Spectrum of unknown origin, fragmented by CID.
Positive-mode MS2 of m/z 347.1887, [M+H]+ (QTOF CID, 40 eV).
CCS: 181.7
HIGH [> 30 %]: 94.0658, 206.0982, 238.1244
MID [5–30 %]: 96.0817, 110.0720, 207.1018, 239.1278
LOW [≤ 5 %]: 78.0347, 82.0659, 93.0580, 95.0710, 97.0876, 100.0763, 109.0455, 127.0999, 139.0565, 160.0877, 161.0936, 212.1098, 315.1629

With [M+H]+ as the ion type, we get M = 347.1887 - 1.0073 = 346.1814.
Elemental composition C18H23FN4O2 (+2.7 ppm, RDBE 9), picked from 44 formulas within 10 ppm.
Working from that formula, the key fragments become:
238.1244 C13H17FNO2+, loss of C5H7N3
206.0982 C12H13FNO+, loss of C6H11N3O
96.0817 C6H10N+, loss of C12H14FN3O2
Product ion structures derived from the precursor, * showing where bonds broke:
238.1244 *C1CC(OC)CN1CCOc1ccc(F)cc1
206.0982 *C1CC(*)N(CCOc2ccc(F)cc2)C1
So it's n1c(C2CC2)n[nH]c1C1CC(OC)CN1CCOc1ccc(F)cc1, which fits C18H23FN4O2.
